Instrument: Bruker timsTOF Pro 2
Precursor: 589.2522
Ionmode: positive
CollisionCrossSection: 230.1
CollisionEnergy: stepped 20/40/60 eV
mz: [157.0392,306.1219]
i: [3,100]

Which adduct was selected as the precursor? [2M+Na]+. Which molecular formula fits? C16H17N3O2. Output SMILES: O=C(NCc1ccccn1)N1CCOc2ccccc2C1.
